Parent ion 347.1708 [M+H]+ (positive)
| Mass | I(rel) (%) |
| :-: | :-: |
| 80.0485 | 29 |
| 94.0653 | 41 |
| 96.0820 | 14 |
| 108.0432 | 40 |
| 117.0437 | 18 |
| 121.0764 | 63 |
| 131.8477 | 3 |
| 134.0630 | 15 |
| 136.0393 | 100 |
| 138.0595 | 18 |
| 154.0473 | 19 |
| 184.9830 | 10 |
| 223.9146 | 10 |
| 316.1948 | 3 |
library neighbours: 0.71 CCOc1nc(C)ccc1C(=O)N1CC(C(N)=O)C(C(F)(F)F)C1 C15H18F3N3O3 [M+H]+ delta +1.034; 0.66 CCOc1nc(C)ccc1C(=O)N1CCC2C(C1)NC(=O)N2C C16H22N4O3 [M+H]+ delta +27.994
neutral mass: 346.1641
formula: C17H22N4O4
fragments: 136.0393 C7H6NO2+; 121.0764 C7H9N2+; 108.0432 C6H6NO+; 94.0653 C6H8N+; 80.0485 C5H6N+
smiles: CCOc1nc(C)ccc1C(=O)NCC1CCCC12NC(=O)NC2=O
instrument: Bruker timsTOF Pro 2
collision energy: 60 eV
ccs: 242.8
